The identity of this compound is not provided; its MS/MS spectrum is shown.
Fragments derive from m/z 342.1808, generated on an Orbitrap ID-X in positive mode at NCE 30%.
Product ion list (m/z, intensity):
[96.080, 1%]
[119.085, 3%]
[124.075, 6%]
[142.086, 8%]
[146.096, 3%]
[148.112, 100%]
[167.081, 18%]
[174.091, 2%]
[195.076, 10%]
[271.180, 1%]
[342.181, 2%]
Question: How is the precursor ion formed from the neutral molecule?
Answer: [M+H]+
Question: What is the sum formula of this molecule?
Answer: C19H23N3O3
Question: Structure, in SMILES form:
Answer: C1CC(C(=O)N2CCc3c(C)cccc3C2)CCC12NC(=O)NC2=O
